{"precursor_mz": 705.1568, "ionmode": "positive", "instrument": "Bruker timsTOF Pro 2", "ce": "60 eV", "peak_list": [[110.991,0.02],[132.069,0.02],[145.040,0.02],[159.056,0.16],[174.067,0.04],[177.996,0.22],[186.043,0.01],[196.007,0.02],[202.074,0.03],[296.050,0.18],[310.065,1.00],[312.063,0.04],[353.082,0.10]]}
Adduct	[2M+H]+
Formula	C16H12N6O2S
Precursor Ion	C32H25N12O4S2+
Smiles	Cn1nnnc1-c1cccc(NC(=O)c2cc(-c3cccs3)on2)c1
Name	N-[3-(1-methyl-1H-1,2,3,4-tetrazol-5-yl)phenyl]-5-(thiophen-2-yl)-1,2-oxazole-3-carboxamide
